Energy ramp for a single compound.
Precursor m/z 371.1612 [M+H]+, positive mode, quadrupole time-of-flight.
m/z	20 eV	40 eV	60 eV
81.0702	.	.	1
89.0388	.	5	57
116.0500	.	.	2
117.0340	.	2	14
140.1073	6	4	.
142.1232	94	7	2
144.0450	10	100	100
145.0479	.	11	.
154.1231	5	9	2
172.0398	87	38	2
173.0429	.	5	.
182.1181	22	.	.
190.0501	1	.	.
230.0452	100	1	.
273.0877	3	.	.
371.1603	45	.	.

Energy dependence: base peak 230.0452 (C12H8NO4+) at low CE -> 144.0450 (C9H6NO+) at high CE.
What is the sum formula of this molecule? C20H22N2O5. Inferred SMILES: C(=O)(OCC(=O)N1CCOC2CCCCC21)c1cc2ccccc2c(=O)[nH]1. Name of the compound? 2-(octahydro-2H-1,4-benzoxazin-4-yl)-2-oxoethyl 1-oxo-1,2-dihydroisoquinoline-3-carboxylate.
